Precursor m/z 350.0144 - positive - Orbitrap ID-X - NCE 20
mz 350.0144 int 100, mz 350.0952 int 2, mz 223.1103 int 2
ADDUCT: [M+H]+
FORMULA: C14H12IN3
PRECURSOR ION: C14H13IN3+
SMILES: Cc1cc(C)n2nc(-c3ccc(I)cc3)cc2n1
